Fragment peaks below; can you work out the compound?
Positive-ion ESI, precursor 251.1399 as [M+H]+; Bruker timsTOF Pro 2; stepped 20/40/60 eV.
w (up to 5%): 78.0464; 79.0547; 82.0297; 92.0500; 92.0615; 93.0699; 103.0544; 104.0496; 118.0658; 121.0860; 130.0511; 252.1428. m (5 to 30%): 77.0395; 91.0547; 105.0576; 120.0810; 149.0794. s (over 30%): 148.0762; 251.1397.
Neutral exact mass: 250.1317. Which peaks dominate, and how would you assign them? 148.0762 C9H10NO+; 105.0576 C7H7N+; 77.0395 C6H5+. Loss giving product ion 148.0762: C4H9NO2. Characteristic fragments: 77.0395 = phenyl. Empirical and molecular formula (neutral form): C13H18N2O3. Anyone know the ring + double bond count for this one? 6. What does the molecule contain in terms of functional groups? amide, alcohol, aniline nitrogen, benzene ring. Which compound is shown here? 1-[4-(dimethylamino)benzoyl]-3-(hydroxymethyl)azetidin-3-ol. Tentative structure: c1cc(N(C)C)ccc1C(=O)N1CC(O)(CO)C1.
